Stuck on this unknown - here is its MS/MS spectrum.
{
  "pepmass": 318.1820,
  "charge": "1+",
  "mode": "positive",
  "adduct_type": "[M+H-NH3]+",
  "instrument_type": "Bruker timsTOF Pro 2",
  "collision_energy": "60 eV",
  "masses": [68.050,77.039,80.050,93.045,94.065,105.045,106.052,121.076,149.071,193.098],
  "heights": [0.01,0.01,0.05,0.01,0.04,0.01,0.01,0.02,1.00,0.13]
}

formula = C17H26N4O3
smiles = n1c(C(=O)N(C)C2(C(N)=O)CCCC2)c2c(n1C)C(C)OC(C)C2
